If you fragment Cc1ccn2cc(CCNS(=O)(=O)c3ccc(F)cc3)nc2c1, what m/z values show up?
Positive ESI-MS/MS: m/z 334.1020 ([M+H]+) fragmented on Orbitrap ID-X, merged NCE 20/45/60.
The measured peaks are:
"peak_mz","Int.","annotation"
"110.0599","4",""
"142.9962","2","C6H4FOS+"
"145.0761","8","C9H9N2+"
"146.0839","81","C9H10N2+"
"147.0917","10","C9H11N2+"
"158.0840","4","C10H10N2+"
"159.0917","42","C10H11N2+"
"172.0871","2","C10H10N3+"
"173.0949","3","C10H11N3+"
"174.1029","3","C10H12N3+"
"334.1022","100","C16H17FN3O2S+"
